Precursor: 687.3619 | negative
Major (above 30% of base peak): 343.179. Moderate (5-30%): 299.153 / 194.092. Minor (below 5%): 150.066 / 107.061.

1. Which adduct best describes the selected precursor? [2M-H]-
2. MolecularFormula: C18H24N4O3
3. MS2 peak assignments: 343.179 C18H23N4O3-, 299.153 C16H19N4O2-, 194.092 C9H12N3O2-, 150.066 C7H8N3O-
4. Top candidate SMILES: CC(C)Oc1ncccc1CNC(=O)c1n[nH]c2c1CC(C)OC2C
5. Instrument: Bruker timsTOF Pro 2
6. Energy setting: stepped 20/40/60 eV
7. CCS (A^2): 271.1
